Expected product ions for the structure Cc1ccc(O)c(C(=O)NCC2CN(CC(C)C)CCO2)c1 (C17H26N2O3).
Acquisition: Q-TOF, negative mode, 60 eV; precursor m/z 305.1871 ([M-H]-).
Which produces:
(107.051 100)
(106.042 27)
(132.045 17)
(105.035 16)
(77.040 10)
(190.087 9)
(135.045 5)
(150.057 3)
(192.068 2)
(185.073 2)
(164.074 2)
